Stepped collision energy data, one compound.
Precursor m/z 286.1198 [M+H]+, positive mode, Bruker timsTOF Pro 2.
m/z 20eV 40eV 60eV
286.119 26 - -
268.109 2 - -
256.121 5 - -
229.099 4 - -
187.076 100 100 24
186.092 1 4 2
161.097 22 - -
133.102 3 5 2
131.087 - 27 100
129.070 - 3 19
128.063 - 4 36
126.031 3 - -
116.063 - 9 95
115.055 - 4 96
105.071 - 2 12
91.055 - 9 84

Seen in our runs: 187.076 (C12H11O2+) tops the low-energy scan, 131.087 (C10H11+) tops the high-energy scan.
fragments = 187.076 C12H11O2+, 161.097 C11H13O+, 131.087 C10H11+, 129.070 C10H9+, 128.063 C10H8+, 116.063 C9H8+, 115.055 C9H7+
formula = C15H15N3O3
smiles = Cc1cc2oc(C(=O)Nc3nonc3C)c(C)c2cc1C
